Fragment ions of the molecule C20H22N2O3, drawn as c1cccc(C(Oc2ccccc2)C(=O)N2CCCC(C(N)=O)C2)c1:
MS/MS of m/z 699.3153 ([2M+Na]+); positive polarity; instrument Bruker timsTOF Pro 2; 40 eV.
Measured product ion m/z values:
361.1525|100 = C20H22N2NaO3+
343.1420|3 = C20H20N2NaO2+
267.1100|2 = C14H16N2NaO2+
225.0993|2 = C12H14N2NaO+
151.0853|14 = C6H12N2NaO+
149.0693|3 = C6H10N2NaO+
